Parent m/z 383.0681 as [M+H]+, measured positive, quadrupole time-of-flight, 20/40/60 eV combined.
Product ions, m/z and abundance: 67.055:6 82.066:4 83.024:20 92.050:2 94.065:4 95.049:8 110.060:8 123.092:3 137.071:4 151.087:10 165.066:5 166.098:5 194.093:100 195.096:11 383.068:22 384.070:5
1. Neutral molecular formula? C16H16Cl2N4O3
2. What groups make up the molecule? amide, benzene ring, piperidine, aryl chloride
3. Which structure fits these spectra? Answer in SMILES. Cc1noc(C2CCCN(C(=O)C(=O)Nc3cccc(Cl)c3Cl)C2)n1
4. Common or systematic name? N-(2,3-dichlorophenyl)-2-[3-(3-methyl-1,2,4-oxadiazol-5-yl)piperidin-1-yl]-2-oxoacetamide
